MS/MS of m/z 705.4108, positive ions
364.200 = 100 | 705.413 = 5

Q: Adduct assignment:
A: [2M+Na]+
Q: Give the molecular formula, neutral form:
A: C20H27N3O2
Q: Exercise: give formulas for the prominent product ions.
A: 364.200 C20H27N3NaO2+
Q: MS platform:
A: Bruker timsTOF Pro 2
Q: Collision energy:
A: 20 eV
Q: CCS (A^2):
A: 284.6
